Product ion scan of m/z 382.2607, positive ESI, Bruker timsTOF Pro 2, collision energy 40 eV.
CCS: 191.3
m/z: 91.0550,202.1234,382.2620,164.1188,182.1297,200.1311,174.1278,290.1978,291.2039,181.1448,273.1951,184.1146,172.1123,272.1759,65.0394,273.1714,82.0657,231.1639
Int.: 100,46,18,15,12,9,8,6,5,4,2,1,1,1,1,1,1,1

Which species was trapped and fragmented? [M+H]+
Predicted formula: C22H31N5O
Title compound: 1-benzyl-N-[3-(propan-2-yl)-5H,6H,7H,8H-[1,2,4]triazolo[4,3-a]pyridin-6-yl]piperidine-4-carboxamide
In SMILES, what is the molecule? C1CC(C(=O)NC2CCc3nnc(C(C)C)n3C2)CCN1Cc1ccccc1
